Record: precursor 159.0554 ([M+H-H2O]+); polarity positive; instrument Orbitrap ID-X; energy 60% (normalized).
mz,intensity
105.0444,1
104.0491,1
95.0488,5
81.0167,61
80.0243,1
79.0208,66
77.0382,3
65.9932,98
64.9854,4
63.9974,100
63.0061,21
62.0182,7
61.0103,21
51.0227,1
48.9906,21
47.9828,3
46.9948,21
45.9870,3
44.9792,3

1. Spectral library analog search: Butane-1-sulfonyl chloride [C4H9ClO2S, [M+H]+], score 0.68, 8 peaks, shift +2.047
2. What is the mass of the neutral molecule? 176.0586
3. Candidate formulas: C9H8N2O2 (+0.6 ppm)
4. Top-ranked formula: C9H8N2O2
